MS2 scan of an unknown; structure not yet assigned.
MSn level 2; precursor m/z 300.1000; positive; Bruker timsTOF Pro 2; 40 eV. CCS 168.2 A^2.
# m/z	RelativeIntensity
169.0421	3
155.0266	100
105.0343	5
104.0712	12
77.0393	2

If [M+H]+ is correct, the neutral compound is 300.1000 - 1.0073 = 299.0927 Da.
42 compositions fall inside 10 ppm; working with C14H18ClNO4 (+1.0 ppm; RDBE 6).
Major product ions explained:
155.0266 C8H8ClO+, loss of C6H11NO3
105.0343 C7H5O+, loss of C7H14ClNO3
104.0712 C4H10NO2+, loss of C10H9ClO2
Portions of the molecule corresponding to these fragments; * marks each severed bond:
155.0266 *Cc1ccc(OC)c(Cl)c1
105.0343 *c1ccc(OC)c(*)c1
104.0712 *N(C)C(C)C(=O)O
The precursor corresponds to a C14H18ClNO4 species with structure COc1ccc(CCC(=O)N(C)C(C)C(=O)O)cc1Cl.
